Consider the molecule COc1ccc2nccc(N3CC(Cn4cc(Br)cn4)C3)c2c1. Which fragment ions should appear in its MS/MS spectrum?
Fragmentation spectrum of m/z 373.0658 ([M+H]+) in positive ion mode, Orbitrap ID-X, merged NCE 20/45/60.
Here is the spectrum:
'119.0603' '53' [C7H7N2+], '144.0681' '63' [C9H8N2+], '155.0602' '20' [C10H7N2+], '156.0680' '112' [C10H8N2+], '158.9551' '198' [C4H4BrN2+], '172.0631' '28' [C10H8N2O+], '175.0865' '93' [C10H11N2O+], '184.0995' '54' [C12H12N2+], '187.0865' '381' [C11H11N2O+], '196.0994' '23' [C13H12N2+], '198.9864' '280' [C7H8BrN2+], '210.0914' '22' [C14H12NO+], '212.0945' '64' [C13H12N2O+], '215.1180' '22' [C13H15N2O+], '227.1179' '175' [C14H15N2O+], '373.0653' '999' [C17H18BrN4O+]
